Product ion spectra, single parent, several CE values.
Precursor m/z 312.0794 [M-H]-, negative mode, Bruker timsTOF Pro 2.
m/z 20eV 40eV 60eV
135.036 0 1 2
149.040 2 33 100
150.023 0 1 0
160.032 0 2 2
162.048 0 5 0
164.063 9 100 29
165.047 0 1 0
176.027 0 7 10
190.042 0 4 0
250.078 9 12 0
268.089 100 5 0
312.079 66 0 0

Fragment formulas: 268.089 C15H11FN3O-; 250.078 C15H9FN3-; 176.027 C8H3FN3O-; 164.063 C8H7FN3-
Give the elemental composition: C16H12FN3O3
Canonical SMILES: Cn1c(NC(=O)c2cccc(C(=O)O)c2)nc2cc(F)ccc21
